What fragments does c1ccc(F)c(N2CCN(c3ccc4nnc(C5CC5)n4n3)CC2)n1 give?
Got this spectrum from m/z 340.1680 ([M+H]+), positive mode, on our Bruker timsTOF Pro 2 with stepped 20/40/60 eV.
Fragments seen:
Large [over 30%]: 340.1686 [C17H19FN7+]
Medium [5 to 30%]: 96.0248 [C5H3FN+], 137.0514 [C7H6FN2+], 139.0670 [C7H8FN2+], 161.0820 [C8H9N4+], 165.0824 [C9H10FN2+], 202.1089 [C10H12N5+]
Small [up to 5%]: 107.0608 [C6H7N2+], 112.0560, 113.0515 [C5H6FN2+], 125.0515 [C6H6FN2+], 151.0668 [C8H8FN2+]
